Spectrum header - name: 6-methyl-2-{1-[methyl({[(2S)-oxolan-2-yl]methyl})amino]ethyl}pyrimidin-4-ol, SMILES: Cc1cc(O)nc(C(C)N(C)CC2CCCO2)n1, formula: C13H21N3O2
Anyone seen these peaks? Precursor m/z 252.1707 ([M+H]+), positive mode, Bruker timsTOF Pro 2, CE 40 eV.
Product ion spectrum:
# Strong
142.123 [C8H16NO+]
# Medium
85.065 [C5H9O+] 98.097 [C6H12N+] 111.056 [C5H7N2O+]
# Weak
67.054 [C5H7+] 72.081 [C4H10N+] 84.044 [C4H6NO+] 114.091 [C6H12NO+]
CCS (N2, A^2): 157.0
